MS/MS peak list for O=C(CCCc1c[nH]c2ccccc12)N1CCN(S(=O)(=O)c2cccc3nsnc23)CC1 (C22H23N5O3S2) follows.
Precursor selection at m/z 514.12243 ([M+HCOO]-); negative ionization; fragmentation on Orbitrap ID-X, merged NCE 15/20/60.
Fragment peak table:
DOMINANT, 30-100%	135.00125 [C6H3N2S-]	150.99597	153.01161	163.01975	270.15939	468.11471 [C22H22N5O3S2-]
INTERMEDIATE, 5-30%	44.99758	198.96265
